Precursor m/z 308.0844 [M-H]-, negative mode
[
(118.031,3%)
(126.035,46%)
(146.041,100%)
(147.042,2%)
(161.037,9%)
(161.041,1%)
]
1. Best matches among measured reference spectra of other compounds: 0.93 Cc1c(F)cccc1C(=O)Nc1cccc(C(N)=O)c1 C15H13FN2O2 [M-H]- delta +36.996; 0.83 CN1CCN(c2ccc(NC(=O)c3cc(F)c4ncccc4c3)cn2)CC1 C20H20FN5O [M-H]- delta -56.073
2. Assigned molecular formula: C17H12FN3O2
3. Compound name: N-(3-carbamoylphenyl)-6-fluoroquinoline-8-carboxamide
4. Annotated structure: O=C(N)c1cccc(NC(=O)c2cc(F)cc3cccnc23)c1
5. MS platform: Bruker timsTOF Pro 2
6. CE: 40 eV
7. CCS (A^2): 176.4
